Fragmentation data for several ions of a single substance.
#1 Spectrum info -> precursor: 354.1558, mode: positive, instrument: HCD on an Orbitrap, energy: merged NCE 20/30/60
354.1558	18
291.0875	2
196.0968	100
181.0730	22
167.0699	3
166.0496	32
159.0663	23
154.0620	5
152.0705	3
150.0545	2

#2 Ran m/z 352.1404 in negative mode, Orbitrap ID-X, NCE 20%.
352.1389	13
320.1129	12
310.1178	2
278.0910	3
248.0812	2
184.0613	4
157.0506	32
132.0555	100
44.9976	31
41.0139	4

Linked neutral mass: 353.1485 from 354.1558 as [M+H]+; 353.1477 from 352.1404 as [M-H]-
1. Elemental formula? C18H19N5O3
2. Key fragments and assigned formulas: from the [M-H]- precursor, 320.1129 C17H14N5O2-; 184.0613 C9H6N5-; 157.0506 C8H5N4-; 132.0555 C7H6N3-; 41.0139 CHN2-
3. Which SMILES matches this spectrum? COc1cc(OC)c(C2N=C(N)Nc3nc4ccccc4n32)cc1OC
